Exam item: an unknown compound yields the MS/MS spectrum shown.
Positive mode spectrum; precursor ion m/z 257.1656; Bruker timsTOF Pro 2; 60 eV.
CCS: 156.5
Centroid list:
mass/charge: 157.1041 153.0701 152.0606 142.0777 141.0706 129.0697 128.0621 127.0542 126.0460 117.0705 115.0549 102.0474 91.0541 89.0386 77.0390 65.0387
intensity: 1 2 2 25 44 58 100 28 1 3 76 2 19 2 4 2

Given [M+H]+, one obtains M = 257.1656 - 1.0073 = 256.1583 Da.
For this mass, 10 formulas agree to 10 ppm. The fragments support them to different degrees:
C13H21FN2O2 -1.5 ppm, 7%
C16H20N2O +3.0 ppm, 99%
C14H25O2P -3.5 ppm, 7%
C6H18F2N8O +4.5 ppm, 43%
C9H17FN8 +9.0 ppm, 79%
Chosen: C16H20N2O. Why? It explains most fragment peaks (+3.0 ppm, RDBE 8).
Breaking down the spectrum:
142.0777 C11H10+, loss of C5H11N2O
141.0706 C11H9+, loss of C5H12N2O
129.0697 C10H9+, loss of C6H12N2O
128.0621 C10H8+, loss of C6H13N2O
127.0542 C10H7+, loss of C6H14N2O
115.0549 C9H7+, loss of C7H14N2O
91.0541 C7H7+, loss of C9H14N2O; benzyl/tropylium
Q: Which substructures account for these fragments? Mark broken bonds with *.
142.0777 *C1CC12CCc1ccccc12
141.0706 *C1CC12CCc1ccccc12
129.0697 *CC1(*)CCc2ccccc21
128.0621 *CC1(*)CCc2ccccc21
These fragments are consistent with 1-cyclopropyl-3-({2',3'-dihydrospiro[cyclopropane-1,1'-inden]-3-yl}methyl)urea, C16H20N2O (O=C(NCC1CC12CCc1ccccc12)NC1CC1).
